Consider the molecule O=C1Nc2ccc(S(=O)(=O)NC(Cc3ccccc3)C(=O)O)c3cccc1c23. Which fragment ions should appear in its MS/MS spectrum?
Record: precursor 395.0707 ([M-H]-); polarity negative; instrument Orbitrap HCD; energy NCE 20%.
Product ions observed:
peak_mz;Relative intensity;ion
118.065;7;C8H8N-
168.045;8;C11H6NO-
232.006;100;C11H6NO3S-
247.017;13;C11H7N2O3S-
395.070;21;C20H15N2O5S-
